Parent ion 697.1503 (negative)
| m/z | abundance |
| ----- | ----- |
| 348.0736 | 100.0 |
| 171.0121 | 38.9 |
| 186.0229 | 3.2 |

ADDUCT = [2M-H]-
FORMULA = C14H17F2NO5S
FRAGMENTS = 171.0121 C7H7O3S-
SMILES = COc1ccc(S(=O)(=O)NC2(C(=O)O)CCC(F)(F)CC2)cc1
INSTRUMENT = Bruker timsTOF Pro 2
COLLISION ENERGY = 20/40/60 eV combined
CCS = 235.6
